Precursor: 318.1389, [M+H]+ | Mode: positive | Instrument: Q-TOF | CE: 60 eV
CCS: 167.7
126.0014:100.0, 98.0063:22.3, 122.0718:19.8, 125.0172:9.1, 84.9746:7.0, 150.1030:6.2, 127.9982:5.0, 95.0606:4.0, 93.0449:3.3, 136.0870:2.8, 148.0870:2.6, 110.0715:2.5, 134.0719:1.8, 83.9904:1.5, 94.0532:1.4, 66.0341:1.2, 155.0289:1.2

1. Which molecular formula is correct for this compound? C15H19N5OS
2. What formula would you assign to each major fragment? 126.0014 C5H4NOS+, 122.0718 C6H8N3+, 98.0063 C4H4NS+
3. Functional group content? amide, thiazole
4. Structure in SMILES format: Cc1ccc(N2CCCN(C(=O)c3csc(C)n3)CC2)nn1
